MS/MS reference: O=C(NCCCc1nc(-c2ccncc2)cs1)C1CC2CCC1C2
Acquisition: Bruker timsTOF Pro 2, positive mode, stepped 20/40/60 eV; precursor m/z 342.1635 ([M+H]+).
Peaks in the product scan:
67.0546 8 C5H7+
95.0862 77 C7H11+
104.0502 9 C7H6N+
186.1031 10
189.0486 9 C10H9N2S+
203.0642 35 C11H11N2S+
220.0908 56 C11H14N3S+
342.1641 100 C19H24N3OS+
